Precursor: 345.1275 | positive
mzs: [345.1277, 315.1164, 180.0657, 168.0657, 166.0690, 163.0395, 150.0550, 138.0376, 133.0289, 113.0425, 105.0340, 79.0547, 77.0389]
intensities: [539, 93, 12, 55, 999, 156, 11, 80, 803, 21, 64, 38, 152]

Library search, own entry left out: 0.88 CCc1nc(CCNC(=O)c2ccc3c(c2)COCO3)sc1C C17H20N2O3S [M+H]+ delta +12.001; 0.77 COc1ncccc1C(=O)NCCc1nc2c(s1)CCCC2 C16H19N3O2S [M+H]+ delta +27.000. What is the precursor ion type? [M+H]+. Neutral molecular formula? C18H20N2O3S. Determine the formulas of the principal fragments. 166.0690 C9H12NS+; 163.0395 C9H7O3+; 133.0289 C8H5O2+. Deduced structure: O=C(NCCc1nc2c(s1)CCCC2)c1ccc2c(c1)COCO2. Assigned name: N-[2-(4,5,6,7-tetrahydro-1,3-benzothiazol-2-yl)ethyl]-2,4-dihydro-1,3-benzodioxine-6-carboxamide. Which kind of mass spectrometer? Bruker timsTOF Pro 2. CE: 20/40/60 eV combined. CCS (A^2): 185.9.
